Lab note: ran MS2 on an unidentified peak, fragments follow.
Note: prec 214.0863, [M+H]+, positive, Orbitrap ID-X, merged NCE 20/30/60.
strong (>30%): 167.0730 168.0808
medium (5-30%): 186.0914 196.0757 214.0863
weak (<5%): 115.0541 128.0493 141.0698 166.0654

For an [M+H]+ ion, the uncharged species has mass 214.0863 - 1.0073 = 213.0790 Da.
Got 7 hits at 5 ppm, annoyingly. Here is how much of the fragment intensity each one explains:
C13H11NO2 +0.2 ppm, 100%
C5H13ClFN5O -1.1 ppm, 8%
C6H11N7S -3.0 ppm, 0%
C8H12ClN5 +4.2 ppm, 0%
C7H17Cl2N3 -4.4 ppm, 0%
With C13H11NO2, the peak at m/z 168.0808 becomes C12H10N+; with C5H13ClFN5O it stays unassigned.
We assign C13H11NO2, which fits the MS/MS peaks best (+0.2 ppm; RDBE = 9).
Explaining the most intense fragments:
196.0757 C13H10NO+, loss of water (H2O)
186.0914 C12H12NO+, loss of carbon monoxide (CO)
168.0808 C12H10N+, loss of formic acid (or H2O + CO) (CH2O2)
167.0730 C12H9N+, loss of CH3O2
Product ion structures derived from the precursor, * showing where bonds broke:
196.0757 *C(=O)c1nc2ccccc2cc1C1CC1
168.0808 *c1nc2ccccc2cc1C1CC1
167.0730 *c1nc2ccccc2cc1C1CC1
Hence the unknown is O=C(O)c1nc2ccccc2cc1C1CC1, corresponding to C13H11NO2.
